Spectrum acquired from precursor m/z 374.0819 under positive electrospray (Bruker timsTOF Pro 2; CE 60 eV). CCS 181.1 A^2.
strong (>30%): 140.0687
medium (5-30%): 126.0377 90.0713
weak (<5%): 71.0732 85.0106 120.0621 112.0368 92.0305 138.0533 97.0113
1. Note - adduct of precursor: [M+H]+
2. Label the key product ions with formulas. 140.0687 C5H9F3N+, 71.0732 C4H9N+
3. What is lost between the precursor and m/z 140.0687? C7H10N2O3S2
4. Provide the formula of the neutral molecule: C12H18F3N3O3S2
5. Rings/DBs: 4
6. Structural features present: amide, tertiary amine, sulfonamide, thiophene, trifluoromethyl
7. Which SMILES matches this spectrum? C(=O)(NCc1ccc(S(=O)(=O)NC)s1)C(C)N(C)CC(F)(F)F
8. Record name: 2-[methyl(2,2,2-trifluoroethyl)amino]-N-{[5-(methylsulfamoyl)thiophen-2-yl]methyl}propanamide
